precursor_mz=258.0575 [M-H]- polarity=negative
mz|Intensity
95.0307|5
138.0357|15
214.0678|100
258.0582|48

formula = C14H10FNO3
fragments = 214.0678 C13H9FNO-; 138.0357 C7H5FNO-; 95.0307 C6H4F-
rdbe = 10
groups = carboxylic acid, amide, benzene ring, aryl fluoride
smiles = O=C(O)c1cccc(NC(=O)c2ccc(F)cc2)c1
name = 3-(4-fluorobenzamido)benzoic acid
instrument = Bruker timsTOF Pro 2
collision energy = 20 eV
ccs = 155.2
